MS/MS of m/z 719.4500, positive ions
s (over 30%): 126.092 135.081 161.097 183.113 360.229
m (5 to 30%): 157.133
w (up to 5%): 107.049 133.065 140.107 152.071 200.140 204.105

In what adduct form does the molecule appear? [2M+H]+. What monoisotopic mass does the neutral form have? 359.2209. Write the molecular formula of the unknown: C20H29N3O3. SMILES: c1(C2CC2NC(=O)N2CCC(CC(=O)NC)CC2)ccc(OCC)cc1. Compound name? N-[(1R,2S)-2-(4-ethoxyphenyl)cyclopropyl]-4-[(methylcarbamoyl)methyl]piperidine-1-carboxamide. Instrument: Bruker timsTOF Pro 2. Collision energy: 40 eV. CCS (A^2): 273.7.
